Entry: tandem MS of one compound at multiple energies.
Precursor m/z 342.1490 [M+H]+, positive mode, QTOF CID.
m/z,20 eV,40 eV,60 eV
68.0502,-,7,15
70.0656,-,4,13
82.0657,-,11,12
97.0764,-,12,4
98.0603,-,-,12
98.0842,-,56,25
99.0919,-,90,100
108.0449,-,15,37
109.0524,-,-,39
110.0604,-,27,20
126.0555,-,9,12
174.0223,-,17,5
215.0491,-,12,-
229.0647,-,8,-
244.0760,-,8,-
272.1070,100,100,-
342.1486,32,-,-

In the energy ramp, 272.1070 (C11H18N3O3S+) starts as the base peak and 99.0919 (C5H11N2+) ends as it.
Question: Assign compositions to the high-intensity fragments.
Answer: 272.1070 C11H18N3O3S+, 215.0491 C8H11N2O3S+, 174.0223 C6H8NO3S+, 110.0604 C6H8NO+, 109.0524 C6H7NO+, 108.0449 C6H6NO+, 99.0919 C5H11N2+, 98.0842 C5H10N2+
Question: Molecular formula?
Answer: C15H23N3O4S
Question: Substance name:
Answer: 1-{4-[(5-methoxypyridin-3-yl)sulfonyl]-1,4-diazepan-1-yl}-2-methylpropan-1-one
Question: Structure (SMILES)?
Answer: COc1cncc(S(=O)(=O)N2CCCN(C(=O)C(C)C)CC2)c1
